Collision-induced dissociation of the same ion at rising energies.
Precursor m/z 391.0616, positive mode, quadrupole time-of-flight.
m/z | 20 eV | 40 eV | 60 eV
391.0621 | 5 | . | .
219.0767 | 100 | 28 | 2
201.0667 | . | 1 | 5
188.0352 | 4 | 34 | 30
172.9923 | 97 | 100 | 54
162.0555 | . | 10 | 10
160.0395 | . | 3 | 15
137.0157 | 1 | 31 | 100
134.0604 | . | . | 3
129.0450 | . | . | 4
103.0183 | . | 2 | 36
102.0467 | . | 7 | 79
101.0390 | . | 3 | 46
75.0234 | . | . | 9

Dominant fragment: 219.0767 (C11H11N2O3+) at low energy, 137.0157 (C8H6Cl+) at high energy.
{"adduct": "[M+H]+", "fragments": "219.0767 C11H11N2O3+, 188.0352 C10H6NO3+, 172.9923 C8H7Cl2+, 162.0555 C9H8NO2+, 160.0395 C9H6NO2+, 137.0157 C8H6Cl+, 103.0183 C7H3O+, 102.0467 C8H6+", "formula": "C19H16Cl2N2O3", "smiles": "CC(c1ccc(Cl)cc1Cl)N(C)C(=O)c1ccc2c(c1)C(=O)N(C)C2=O", "name": "N-[1-(2,4-dichlorophenyl)ethyl]-N,2-dimethyl-1,3-dioxo-2,3-dihydro-1H-isoindole-5-carboxamide"}
